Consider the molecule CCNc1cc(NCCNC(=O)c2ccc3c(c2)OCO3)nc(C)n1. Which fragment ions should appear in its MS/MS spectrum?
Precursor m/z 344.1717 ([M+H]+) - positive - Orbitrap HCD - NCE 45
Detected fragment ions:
- high (above 30% of base peak): 149.0232,192.0655,153.1133,179.1290
- mid (5-30%): 326.1618
- low (below 5%): 344.1720,121.0283,59.0603
